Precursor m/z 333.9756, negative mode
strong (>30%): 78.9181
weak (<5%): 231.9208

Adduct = [M-H]-
Neutral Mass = 334.9827
Formula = C11H14BrNO4S
Rdbe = 5
Groups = carboxylic acid; sulfonamide; benzene ring; aryl bromide
Name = 5-bromo-2-methyl-3-(propylsulfamoyl)benzoic acid
Smiles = CCCNS(=O)(=O)c1cc(Br)cc(C(=O)O)c1C
Instrument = Bruker timsTOF Pro 2
Collision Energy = 40 eV
Ccs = 167.8
